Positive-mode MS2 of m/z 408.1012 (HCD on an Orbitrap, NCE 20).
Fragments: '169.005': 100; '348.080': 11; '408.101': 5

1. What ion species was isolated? [M+H]+
2. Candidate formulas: C20H19ClFNO5 (+0.8 ppm), C13H25Cl2FN3O4P (-1.1 ppm), C10H19F2N5O8S (+4.1 ppm), C21H20ClF2NOS (+4.2 ppm), C25H9N7 (+4.9 ppm); 99 CHNOPSFCl formulas within 5 ppm
3. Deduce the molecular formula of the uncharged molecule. C20H19ClFNO5
4. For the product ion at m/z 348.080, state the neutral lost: C2H4O2
5. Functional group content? ester; amide; methoxy; benzene ring; pyrrolidine; aryl fluoride; aryl chloride
6. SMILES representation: COC(=O)C1CC(Oc2ccccc2F)CN1C(=O)c1cc(Cl)ccc1OC
